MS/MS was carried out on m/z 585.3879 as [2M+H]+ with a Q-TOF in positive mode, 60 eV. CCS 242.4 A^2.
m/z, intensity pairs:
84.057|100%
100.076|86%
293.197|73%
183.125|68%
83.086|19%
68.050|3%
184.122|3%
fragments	293.197 C15H25N4O2+; 183.125 C8H15N4O+; 100.076 C5H10NO+; 84.057 C3H6N3+; 83.086 C6H11+; 68.050 C4H6N+
formula	C15H24N4O2
name	3-[(2S,4R)-1-cyclohexanecarbonyl-4-methoxypyrrolidin-2-yl]-4-methyl-4H-1,2,4-triazole
smiles	COC1CC(c2nncn2C)N(C(=O)C2CCCCC2)C1
